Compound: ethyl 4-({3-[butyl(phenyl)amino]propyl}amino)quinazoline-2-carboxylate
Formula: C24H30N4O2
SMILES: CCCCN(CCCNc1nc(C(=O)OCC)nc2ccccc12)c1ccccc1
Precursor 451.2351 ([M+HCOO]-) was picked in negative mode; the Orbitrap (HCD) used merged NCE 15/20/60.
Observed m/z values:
strong (>30%): 144.0567 [C8H6N3-] 405.2297 [C24H29N4O2-]
medium (5-30%): 148.1133 [C10H14N-] 333.2091 [C21H25N4-]
weak (<5%): 92.0505 [C6H6N-] 117.0459 142.0412 [C8H4N3-] 146.0975 [C10H12N-] 216.0782 [C11H10N3O2-]
